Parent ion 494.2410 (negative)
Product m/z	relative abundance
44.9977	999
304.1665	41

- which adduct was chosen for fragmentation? [M+HCOO]-
- Monoisotopic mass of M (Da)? 449.2427
- MolecularFormula: C25H31N5O3
- Key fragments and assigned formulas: 304.1665 C16H22N3O3-
- functional_groups: amide; tertiary amine; benzene ring; pyridine; piperidine; imidazole
- Best-matching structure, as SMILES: Cc1ccc2nc(COc3ccccc3C(=O)NCCCN3CCCC(C(N)=O)C3)cn2c1
- Instrument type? Orbitrap ID-X
- Which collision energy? 60% (normalized)
